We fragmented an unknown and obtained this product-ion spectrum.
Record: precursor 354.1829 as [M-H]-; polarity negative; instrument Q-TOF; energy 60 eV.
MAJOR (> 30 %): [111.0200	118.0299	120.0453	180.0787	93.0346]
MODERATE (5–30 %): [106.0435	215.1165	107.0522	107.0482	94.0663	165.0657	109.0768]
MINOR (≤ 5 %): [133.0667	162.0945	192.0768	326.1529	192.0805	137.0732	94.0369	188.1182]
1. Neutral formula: C20H25N3O3
2. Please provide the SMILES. O=C1NC(=O)C2(CCC(NC3CC4(CCC4)Oc4ccccc43)CC2)N1
